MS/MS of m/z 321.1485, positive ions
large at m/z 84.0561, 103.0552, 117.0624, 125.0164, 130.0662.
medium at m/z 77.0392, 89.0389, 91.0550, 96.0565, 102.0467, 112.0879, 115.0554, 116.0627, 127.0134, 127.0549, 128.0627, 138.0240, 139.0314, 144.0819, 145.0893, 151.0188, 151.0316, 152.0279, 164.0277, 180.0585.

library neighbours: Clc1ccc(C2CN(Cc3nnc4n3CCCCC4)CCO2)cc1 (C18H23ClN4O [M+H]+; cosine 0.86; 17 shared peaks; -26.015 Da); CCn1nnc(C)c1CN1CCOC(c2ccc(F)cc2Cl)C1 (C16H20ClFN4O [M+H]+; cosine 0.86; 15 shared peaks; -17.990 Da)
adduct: [M+H]+
formula: C16H21ClN4O
fragments: 145.0893 C10H11N+, 144.0819 C10H10N+, 130.0662 C9H8N+, 125.0164 C7H6Cl+, 112.0879 C5H10N3+, 103.0552 C8H7+, 84.0561 C3H6N3+, 77.0392 C6H5+
rdbe: 8
groups: tertiary amine, benzene ring, morpholine, aryl chloride
smiles: CCn1nnc(C)c1CN1CCOC(c2ccc(Cl)cc2)C1
instrument: Bruker timsTOF Pro 2
collision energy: 60 eV
ccs: 181.1
